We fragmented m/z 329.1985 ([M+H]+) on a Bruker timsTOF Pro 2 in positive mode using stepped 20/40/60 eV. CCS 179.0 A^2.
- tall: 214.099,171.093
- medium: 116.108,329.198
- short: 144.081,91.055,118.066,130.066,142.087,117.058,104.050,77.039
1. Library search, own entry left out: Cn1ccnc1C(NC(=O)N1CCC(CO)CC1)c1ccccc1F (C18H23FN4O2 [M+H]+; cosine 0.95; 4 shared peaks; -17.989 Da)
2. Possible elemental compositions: C12H30Cl2N6 (+1.0 ppm), C12H26F2N4O4 (-3.0 ppm), C18H24N4O2 (+4.0 ppm); 27 CHNOPSFCl formulas within 10 ppm
3. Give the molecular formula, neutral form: C18H24N4O2
4. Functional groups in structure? urea; benzene ring; morpholine; pyrazole
5. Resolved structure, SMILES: CC1(C)CN(C(=O)NCCc2ccn(-c3ccccc3)n2)CCO1
